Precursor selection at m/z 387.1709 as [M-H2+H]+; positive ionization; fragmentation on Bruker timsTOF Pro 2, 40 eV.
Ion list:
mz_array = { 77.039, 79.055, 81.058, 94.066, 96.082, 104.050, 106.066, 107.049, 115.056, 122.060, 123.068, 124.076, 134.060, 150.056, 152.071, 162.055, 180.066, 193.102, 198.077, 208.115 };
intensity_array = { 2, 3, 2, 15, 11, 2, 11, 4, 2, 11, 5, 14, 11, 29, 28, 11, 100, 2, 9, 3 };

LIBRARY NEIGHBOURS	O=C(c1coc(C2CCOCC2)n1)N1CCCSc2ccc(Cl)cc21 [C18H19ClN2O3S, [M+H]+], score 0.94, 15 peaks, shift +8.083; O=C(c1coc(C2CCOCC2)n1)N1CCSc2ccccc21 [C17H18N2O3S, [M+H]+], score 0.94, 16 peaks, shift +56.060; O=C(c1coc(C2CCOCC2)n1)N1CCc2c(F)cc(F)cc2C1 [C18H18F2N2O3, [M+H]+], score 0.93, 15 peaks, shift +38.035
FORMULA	C24H24N2O3
FRAGMENTS	180.066 C9H10NO3+; 152.071 C8H10NO2+; 150.056 C8H8NO2+
RDBE	14
SMILES	O=C(c1coc(C2CCOCC2)n1)N1Cc2ccccc2C(c2ccccc2)C1
NAME	2-[2-(oxan-4-yl)-1,3-oxazole-4-carbonyl]-4-phenyl-1,2,3,4-tetrahydroisoquinoline
